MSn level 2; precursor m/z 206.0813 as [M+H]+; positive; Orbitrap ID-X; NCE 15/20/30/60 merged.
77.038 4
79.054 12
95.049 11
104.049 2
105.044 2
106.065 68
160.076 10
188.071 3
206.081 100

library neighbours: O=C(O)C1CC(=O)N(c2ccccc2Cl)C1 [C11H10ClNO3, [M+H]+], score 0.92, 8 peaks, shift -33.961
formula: C11H11NO3
smiles: O=C(O)C1CC(=O)N(c2ccccc2)C1
